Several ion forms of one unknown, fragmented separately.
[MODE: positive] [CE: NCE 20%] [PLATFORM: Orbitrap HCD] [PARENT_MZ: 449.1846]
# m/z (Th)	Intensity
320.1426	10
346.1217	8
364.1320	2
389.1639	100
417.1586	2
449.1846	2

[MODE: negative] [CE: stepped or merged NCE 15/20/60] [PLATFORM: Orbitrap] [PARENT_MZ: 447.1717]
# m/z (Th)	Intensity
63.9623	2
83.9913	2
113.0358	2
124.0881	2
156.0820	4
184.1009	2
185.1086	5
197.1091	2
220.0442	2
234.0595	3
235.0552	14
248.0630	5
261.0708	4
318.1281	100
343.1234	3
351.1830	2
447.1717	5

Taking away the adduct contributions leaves 448.1773 from 449.1846 as [M+H]+, 448.1790 from 447.1717 as [M-H]-.
Q: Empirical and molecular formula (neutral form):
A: C21H28N4O5S
Q: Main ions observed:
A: from the [M-H]- precursor, 318.1281 C16H20N3O2S-; 185.1086 C12H13N2-; 156.0820 C11H10N-
Q: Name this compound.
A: METHYL N-({4-[4-METHYL-5-(4-METHYLPHENYL)-1,1-DIOXIDO-3-ISOTHIAZOLYL]-1,4-DIAZEPAN-1-YL}CARBONYL)ALANINATE
Q: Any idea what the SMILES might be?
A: COC(=O)C(C)NC(=O)N1CCCN(C2=NS(=O)(=O)C(c3ccc(C)cc3)=C2C)CC1
